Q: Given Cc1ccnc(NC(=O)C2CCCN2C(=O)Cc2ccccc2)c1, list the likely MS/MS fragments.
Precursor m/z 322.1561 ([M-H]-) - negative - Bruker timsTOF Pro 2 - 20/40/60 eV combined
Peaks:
mz,intensity
107.0612,49
204.1146,100
214.0871,21
